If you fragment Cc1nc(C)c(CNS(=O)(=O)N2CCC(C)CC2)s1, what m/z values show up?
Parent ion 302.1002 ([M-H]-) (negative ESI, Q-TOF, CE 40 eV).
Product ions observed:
(70.996, 58)
(77.966, 2) "NO2S-"
(78.973, 14) "HNO2S-"
(102.034, 3)
(112.022, 20) "C5H6NS-"
(162.059, 5) "C6H12NO2S-"
(177.070, 100) "C6H13N2O2S-"
